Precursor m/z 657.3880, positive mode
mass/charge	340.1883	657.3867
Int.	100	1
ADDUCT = [2M+Na]+
FORMULA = C19H27NO3
FRAGMENTS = 340.1883 C19H27NNaO3+
INSTRUMENT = Bruker timsTOF Pro 2
COLLISION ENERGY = 20/40/60 eV combined
CCS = 255.3
